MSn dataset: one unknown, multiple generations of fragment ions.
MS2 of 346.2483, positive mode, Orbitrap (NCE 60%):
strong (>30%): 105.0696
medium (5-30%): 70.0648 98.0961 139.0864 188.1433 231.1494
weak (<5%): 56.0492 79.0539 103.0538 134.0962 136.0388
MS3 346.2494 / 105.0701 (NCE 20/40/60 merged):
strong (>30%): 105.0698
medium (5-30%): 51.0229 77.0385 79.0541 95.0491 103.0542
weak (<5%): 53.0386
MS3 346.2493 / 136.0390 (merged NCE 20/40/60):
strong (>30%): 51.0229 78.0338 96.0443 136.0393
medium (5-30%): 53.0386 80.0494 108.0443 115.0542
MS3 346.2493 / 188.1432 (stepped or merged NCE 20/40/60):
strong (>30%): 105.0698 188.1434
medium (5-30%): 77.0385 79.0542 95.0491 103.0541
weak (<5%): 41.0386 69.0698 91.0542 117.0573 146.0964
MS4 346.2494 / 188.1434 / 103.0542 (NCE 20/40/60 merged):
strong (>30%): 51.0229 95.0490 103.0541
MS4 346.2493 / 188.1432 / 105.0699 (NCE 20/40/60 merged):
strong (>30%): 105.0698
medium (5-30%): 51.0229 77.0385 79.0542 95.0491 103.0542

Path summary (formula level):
C20H32N3O2+, minus C12H23N3O2 gives C8H9+
C20H32N3O2+, minus C13H26N2 gives C7H6NO2+
C20H32N3O2+, minus C7H14N2O2 gives C13H18N+, minus C5H11N gives C8H7+
C20H32N3O2+, minus C7H14N2O2 gives C13H18N+, minus C5H9N gives C8H9+
How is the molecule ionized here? [M+H]+
Formula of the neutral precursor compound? C20H31N3O2
Compound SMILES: CC1(O)CCCN(C(=O)NC2CCN(CCc3ccccc3)CC2)C1
